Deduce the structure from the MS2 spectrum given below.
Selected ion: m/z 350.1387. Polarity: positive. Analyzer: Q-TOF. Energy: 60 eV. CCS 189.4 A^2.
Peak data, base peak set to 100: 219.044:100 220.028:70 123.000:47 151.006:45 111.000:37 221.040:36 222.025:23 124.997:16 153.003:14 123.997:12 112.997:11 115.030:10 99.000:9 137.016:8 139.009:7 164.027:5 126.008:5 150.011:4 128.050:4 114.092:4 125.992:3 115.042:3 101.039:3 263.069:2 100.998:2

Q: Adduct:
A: [M+H]+
Q: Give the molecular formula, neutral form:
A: C16H20ClN5O2
Q: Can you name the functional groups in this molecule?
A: amide; tertiary amine; benzene ring; morpholine; aryl chloride
Q: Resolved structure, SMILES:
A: Cc1nn(-c2cccc(Cl)c2)nc1C(=O)NCCN1CCOCC1
